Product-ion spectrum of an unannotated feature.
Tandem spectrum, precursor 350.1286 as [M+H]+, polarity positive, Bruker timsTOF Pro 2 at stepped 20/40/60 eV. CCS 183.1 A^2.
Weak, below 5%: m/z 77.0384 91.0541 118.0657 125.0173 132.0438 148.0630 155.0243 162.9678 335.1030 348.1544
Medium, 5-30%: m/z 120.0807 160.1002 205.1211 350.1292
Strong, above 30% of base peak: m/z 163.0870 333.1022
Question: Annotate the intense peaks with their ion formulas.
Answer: 333.1022 C15H17N4O3S+; 163.0870 C9H11N2O+; 160.1002 C10H12N2+
Question: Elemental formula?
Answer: C15H19N5O3S
Question: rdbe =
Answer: 9
Question: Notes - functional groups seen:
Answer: amide; aniline nitrogen; sulfonamide; benzene ring; piperazine; pyrazole
Question: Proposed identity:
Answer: 4-{4-[(1-methyl-1H-pyrazol-5-yl)sulfonyl]piperazin-1-yl}benzamide
Question: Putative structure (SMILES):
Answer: Cn1nccc1S(=O)(=O)N1CCN(c2ccc(C(N)=O)cc2)CC1
